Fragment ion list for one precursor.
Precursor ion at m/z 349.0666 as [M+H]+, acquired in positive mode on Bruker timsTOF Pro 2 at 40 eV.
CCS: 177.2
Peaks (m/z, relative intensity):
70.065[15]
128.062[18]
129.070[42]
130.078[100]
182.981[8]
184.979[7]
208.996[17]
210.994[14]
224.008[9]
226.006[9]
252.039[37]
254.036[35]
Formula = C15H17BrN4O
Groups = amide; benzene ring; pyrrolidine; aryl bromide
Smiles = CC(C(=O)N1CCCC1c1cccc(Br)c1)n1cncn1
